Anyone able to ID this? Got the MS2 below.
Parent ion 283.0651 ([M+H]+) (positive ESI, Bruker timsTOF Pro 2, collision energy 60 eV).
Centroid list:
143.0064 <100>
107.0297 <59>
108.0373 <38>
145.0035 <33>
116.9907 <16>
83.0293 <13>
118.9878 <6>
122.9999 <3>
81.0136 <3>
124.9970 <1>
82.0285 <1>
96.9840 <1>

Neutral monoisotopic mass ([M+H]+): 283.0651 - 1.0073 = 282.0578 Da
Of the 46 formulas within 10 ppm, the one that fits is C13H12ClFN2O2 (+2.4 ppm, RDBE 8).
Product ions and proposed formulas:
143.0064 C7H5ClF+, loss of C6H8N2O2
122.9999 C7H4Cl+, loss of C6H9FN2O2
108.0373 C7H5F+, loss of C6H8ClN2O2
107.0297 C7H4F+, loss of C6H9ClN2O2
Identified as Cc1cc(C(=O)N(C)Cc2c(F)cccc2Cl)on1 (molecular formula C13H12ClFN2O2).
